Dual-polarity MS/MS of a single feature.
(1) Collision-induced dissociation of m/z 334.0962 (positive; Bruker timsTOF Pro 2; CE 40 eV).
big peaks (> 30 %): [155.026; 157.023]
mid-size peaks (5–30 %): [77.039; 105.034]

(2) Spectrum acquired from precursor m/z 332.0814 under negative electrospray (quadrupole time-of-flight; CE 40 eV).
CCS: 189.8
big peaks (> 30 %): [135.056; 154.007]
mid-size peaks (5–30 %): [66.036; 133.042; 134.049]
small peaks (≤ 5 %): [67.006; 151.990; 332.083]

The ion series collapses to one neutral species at 333.0889 from 334.0962 as [M+H]+, 333.0887 from 332.0814 as [M-H]-.
formula	C16H16ClN3O3
fragments	from the [M+H]+ precursor, 155.026 C8H8ClO+; 105.034 C7H5O+; 77.039 C6H5+
smiles	COc1ccc(CNC(=O)c2cc(=O)[nH]c(C3CC3)n2)cc1Cl
